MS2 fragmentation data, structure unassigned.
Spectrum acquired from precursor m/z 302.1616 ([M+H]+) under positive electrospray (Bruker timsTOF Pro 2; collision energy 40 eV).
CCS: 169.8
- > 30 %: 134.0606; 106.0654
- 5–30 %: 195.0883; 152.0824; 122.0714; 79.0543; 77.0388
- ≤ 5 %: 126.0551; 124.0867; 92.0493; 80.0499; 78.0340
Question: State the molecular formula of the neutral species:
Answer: C15H19N5O2
Question: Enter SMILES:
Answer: C1CC1n1cccc1C(=O)NCC1CCOC1c1ncn[nH]1
